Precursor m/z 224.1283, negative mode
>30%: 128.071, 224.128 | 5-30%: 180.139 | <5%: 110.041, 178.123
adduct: [M-H]-
formula: C12H19NO3
smiles: O=C(O)C1CCCCN1C(=O)C1CCCC1
instrument: Orbitrap ID-X, MSn scans merged into one pseudo-MS2
collision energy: stepped or merged NCE 20/30/40/60
